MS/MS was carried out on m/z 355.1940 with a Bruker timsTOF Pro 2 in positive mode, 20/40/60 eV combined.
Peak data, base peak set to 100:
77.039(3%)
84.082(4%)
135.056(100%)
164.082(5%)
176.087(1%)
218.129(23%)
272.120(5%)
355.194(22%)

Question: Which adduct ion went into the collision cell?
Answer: [M+H]+
Question: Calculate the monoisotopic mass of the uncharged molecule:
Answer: 354.1856
Question: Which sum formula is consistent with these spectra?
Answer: C20H23FN4O
Question: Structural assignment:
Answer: c12c(C(=O)N3CCC(N4CCc5cc(F)ccc54)CC3)n[nH]c1CCC2
